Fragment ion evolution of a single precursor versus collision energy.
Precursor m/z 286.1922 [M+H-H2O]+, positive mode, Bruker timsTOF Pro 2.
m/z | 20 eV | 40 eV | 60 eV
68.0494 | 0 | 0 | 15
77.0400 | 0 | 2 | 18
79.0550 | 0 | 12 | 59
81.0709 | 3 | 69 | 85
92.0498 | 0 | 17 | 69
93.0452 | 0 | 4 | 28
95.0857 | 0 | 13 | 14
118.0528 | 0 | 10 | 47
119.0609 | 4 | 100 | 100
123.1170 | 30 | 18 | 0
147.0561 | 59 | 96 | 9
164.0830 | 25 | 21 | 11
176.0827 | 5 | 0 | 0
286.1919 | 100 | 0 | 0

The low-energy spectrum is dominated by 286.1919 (C17H24N3O+), the high-energy spectrum by 119.0609 (C7H7N2+).
FRAGMENTS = 164.0830 C8H10N3O+; 147.0561 C8H7N2O+; 123.1170 C9H15+; 119.0609 C7H7N2+; 118.0528 C7H6N2+; 95.0857 C7H11+; 93.0452 C5H5N2+; 92.0498 C6H6N+
FORMULA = C17H25N3O2
NAME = 2-cyclopropyl-N-[(1-hydroxy-4,4-dimethylcyclohexyl)methyl]pyrimidine-5-carboxamide
SMILES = CC1(C)CCC(O)(CNC(=O)c2cnc(C3CC3)nc2)CC1
